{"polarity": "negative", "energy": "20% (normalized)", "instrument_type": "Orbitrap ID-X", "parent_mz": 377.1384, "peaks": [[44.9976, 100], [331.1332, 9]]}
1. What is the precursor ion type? [M+HCOO]-
2. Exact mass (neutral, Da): 332.1404
3. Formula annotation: C17H21ClN4O
4. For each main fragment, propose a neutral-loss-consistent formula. 331.1332 C17H20ClN4O-
5. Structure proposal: CC(C)(C)NC(=O)C1CCN(c2cnc3cc(Cl)ccc3n2)C1
